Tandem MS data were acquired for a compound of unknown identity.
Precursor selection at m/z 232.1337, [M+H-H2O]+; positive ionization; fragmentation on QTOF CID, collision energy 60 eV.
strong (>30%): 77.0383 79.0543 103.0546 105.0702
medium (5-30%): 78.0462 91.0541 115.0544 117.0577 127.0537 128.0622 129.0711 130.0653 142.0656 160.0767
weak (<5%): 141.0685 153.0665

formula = C14H19NO3
smiles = O=C(NCc1cccc(CO)c1)C1CCCCO1
